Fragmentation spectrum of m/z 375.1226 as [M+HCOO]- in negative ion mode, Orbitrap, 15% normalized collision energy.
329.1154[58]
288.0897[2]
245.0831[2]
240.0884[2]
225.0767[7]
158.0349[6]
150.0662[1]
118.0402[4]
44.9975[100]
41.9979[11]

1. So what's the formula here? C15H15FN6O2
2. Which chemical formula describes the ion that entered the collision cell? C16H16FN6O4-
3. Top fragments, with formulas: 329.1154 C15H14FN6O2-, 41.9979 CNO-
4. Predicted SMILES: Cc1noc(C2CC(F)CN2C(=O)Cn2nnc3ccccc32)n1
